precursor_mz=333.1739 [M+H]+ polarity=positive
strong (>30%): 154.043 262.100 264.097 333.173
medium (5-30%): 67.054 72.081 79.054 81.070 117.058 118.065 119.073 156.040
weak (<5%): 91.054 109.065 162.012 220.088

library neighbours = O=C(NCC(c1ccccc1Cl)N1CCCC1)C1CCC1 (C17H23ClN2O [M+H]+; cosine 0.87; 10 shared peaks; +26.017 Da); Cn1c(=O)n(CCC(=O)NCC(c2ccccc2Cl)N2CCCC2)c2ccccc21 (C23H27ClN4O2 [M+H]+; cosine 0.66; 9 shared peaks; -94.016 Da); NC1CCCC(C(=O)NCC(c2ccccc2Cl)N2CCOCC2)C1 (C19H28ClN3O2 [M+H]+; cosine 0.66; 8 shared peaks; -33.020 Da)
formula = C19H25ClN2O
rdbe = 8
smiles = O=C(CC1C=CCC1)NCC(c1cccc(Cl)c1)N1CCCC1
name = N-[2-(3-chlorophenyl)-2-(pyrrolidin-1-yl)ethyl]-2-(cyclopent-2-en-1-yl)acetamide
instrument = Bruker timsTOF Pro 2
collision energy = stepped 20/40/60 eV
ccs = 181.9
